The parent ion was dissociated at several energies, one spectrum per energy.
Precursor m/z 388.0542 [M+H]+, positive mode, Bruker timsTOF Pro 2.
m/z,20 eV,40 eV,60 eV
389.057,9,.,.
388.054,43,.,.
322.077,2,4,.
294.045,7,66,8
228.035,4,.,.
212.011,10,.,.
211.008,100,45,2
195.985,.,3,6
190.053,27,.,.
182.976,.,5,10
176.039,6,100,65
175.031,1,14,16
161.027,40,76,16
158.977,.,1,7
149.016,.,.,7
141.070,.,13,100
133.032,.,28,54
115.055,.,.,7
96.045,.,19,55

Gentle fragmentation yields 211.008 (C11H9Cl2+) as the main ion, while stronger fragmentation makes 141.070 (C11H9+) the main ion.
Fragments: 294.045 C15H14Cl2NO+; 211.008 C11H9Cl2+; 190.053 C7H12NO3S+; 176.039 C6H10NO3S+; 175.031 C11H8Cl+; 161.027 C6H9O3S+; 141.070 C11H9+; 133.032 C5H9O2S+
Formula: C17H19Cl2NO3S
Smiles: O=C(CC1CCS(=O)(=O)C1)N1CC=C(c2ccc(Cl)c(Cl)c2)CC1
Name: 3-{2-[4-(3,4-dichlorophenyl)-1,2,3,6-tetrahydropyridin-1-yl]-2-oxoethyl}-1lambda6-thiolane-1,1-dione
